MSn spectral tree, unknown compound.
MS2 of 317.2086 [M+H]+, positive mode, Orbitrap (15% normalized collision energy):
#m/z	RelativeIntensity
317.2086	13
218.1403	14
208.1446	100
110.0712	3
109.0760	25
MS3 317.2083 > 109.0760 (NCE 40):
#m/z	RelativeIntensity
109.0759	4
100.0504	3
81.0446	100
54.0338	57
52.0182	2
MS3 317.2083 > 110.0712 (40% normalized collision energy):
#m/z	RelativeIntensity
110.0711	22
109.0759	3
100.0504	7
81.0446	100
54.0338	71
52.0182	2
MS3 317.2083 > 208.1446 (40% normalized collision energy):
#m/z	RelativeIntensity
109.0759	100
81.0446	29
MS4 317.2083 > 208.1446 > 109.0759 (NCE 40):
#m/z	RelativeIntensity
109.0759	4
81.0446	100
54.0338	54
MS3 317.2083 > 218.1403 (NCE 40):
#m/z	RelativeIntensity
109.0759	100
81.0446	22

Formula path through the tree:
C16H25N6O+ -(C10H16N4O)-> C6H9N2+
C16H25N6O+ -(C11H17N3O)-> C5H8N3+
C16H25N6O+ -(C5H7N3)-> C11H18N3O+ -(C5H9NO)-> C6H9N2+
Formula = C16H24N6O
Smiles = CCn1cc(CN2CC(OC)CC2c2nnc3n2CCC3)cn1
